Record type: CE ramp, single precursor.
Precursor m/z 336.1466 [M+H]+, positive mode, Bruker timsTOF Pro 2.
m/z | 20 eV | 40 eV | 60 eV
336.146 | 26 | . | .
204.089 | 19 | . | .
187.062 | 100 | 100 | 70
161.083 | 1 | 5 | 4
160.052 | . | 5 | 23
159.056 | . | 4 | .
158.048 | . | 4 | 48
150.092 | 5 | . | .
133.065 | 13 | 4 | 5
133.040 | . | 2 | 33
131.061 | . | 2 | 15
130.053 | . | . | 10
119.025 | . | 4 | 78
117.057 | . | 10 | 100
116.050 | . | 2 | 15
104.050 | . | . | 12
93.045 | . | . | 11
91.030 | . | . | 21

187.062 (C9H7N4O+) rules the low-energy spectrum, and 117.057 (C8H7N+) rules the high-energy one.
{"fragments": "204.089 C9H10N5O+, 187.062 C9H7N4O+, 160.052 C8H6N3O+, 133.065 C9H9O+, 133.040 C7H5N2O+, 131.061 C8H7N2+, 130.053 C8H6N2+, 119.025 C6H3N2O+", "formula": "C18H17N5O2", "smiles": "O=C(Nc1ccc(-n2cccn2)nc1)NC1c2ccccc2CC1O", "name": "3-[(1R,2S)-2-hydroxy-2,3-dihydro-1H-inden-1-yl]-1-[6-(1H-pyrazol-1-yl)pyridin-3-yl]urea"}
